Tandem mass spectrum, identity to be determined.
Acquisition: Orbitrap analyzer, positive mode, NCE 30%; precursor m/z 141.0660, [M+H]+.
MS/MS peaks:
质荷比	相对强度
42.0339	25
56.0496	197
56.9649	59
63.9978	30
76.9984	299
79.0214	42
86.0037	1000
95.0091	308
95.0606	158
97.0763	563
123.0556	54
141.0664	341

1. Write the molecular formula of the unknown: C6H8N2O2
2. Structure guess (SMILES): Cc1n[nH]c(C)c1C(=O)O
